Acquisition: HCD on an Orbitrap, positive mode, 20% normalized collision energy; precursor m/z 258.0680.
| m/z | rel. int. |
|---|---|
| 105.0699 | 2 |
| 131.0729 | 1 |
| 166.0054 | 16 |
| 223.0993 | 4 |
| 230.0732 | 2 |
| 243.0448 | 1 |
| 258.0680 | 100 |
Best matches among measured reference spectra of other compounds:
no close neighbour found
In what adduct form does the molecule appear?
[M+H]+
What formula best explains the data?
C15H12ClNO
Composition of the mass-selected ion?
C15H13ClNO+
Peak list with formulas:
223.0993 C15H13NO+; 166.0054 C8H5ClNO+
Report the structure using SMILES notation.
c1(C)ccc(C2=Nc3ccc(Cl)cc3OC2)cc1
